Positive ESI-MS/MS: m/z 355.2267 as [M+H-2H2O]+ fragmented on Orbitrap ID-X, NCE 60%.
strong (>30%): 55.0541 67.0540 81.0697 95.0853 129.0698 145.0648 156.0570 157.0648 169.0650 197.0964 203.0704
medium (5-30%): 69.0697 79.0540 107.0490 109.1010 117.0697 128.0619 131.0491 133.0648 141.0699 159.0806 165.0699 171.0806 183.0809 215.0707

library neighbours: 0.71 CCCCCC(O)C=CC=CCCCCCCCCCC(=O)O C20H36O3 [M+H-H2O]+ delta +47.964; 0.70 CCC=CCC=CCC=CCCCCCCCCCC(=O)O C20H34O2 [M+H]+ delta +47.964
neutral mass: 390.2406
formula: C23H34O5
fragments: 157.0648 C11H9O+, 145.0648 C10H9O+, 95.0853 C7H11+, 81.0697 C6H9+, 67.0540 C5H7+
class: Benzene and substituted derivatives / Phenoxyacetic acid derivatives
name: Treprostinil
smiles: CCCCCC(O)CCC1C(O)CC2Cc3c(cccc3OCC(=O)O)CC21
